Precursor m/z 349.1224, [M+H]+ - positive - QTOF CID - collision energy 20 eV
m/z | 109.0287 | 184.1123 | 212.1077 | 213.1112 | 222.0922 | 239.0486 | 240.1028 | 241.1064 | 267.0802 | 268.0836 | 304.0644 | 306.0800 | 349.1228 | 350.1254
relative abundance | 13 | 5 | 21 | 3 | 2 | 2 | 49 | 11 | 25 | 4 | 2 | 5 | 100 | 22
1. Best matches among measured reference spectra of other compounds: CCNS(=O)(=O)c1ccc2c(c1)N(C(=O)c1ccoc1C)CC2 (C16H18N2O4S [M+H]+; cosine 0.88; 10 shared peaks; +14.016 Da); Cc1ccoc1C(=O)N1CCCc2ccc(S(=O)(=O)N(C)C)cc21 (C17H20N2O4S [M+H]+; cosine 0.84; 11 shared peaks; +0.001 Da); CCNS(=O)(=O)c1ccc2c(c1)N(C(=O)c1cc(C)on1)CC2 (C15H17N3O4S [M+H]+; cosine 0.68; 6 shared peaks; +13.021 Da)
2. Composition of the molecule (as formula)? C17H20N2O4S
3. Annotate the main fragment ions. 267.0802 C12H15N2O3S+, 240.1028 C15H14NO2+, 212.1077 C14H14NO+, 184.1123 C13H14N+, 109.0287 C6H5O2+
4. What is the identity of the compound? N,N-dimethyl-1-(2-methylfuran-3-carbonyl)-1,2,3,4-tetrahydroquinoline-7-sulfonamide
5. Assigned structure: C1Cc2ccc(S(=O)(=O)N(C)C)cc2N(C(=O)c2ccoc2C)C1
